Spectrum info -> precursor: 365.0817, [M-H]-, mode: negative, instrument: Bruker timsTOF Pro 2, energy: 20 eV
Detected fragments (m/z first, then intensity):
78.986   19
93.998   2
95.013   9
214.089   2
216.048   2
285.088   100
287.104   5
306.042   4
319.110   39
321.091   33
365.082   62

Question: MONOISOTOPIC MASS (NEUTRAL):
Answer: 366.0886
Question: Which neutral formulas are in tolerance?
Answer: C14H18ClF3N4S (-0.8 ppm), C16H18N2O6S (+1.1 ppm), C18H23O2PS2 (+3.5 ppm), C14H16Cl2N8 (+4.0 ppm), C10H16F2N8OS2 (+9.1 ppm); 145 CHNOPSFCl formulas within 10 ppm
Question: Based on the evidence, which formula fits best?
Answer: C16H18N2O6S
Question: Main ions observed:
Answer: 321.091 C15H17N2O4S-, 287.104 C15H15N2O4-, 285.088 C15H13N2O4-, 95.013 C5H3O2-, 78.986 CH3O2S-
Question: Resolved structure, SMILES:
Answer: CN(Cc1ccc(C(=O)O)cc1)C(=O)c1ccc(CNS(C)(=O)=O)o1
